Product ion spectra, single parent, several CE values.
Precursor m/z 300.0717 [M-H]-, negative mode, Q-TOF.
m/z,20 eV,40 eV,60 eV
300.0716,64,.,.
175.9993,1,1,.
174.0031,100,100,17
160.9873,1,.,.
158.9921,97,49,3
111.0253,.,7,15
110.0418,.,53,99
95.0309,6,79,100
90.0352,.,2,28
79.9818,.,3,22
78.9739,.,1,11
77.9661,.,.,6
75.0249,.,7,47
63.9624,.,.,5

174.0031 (C6H5FNO2S-) dominates at low energy and 95.0309 (C6H4F-) at high energy.
Top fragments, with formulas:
174.0031 C6H5FNO2S-, 158.9921 C6H4FO2S-, 95.0309 C6H4F-, 79.9818 H2NO2S-, 78.9739 HNO2S-
Molecular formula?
C13H16FNO4S
Output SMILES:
C1(NS(=O)(=O)c2cccc(F)c2)(C(=O)O)CCCCC1
Name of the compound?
1-(3-fluorobenzenesulfonamido)cyclohexane-1-carboxylic acid
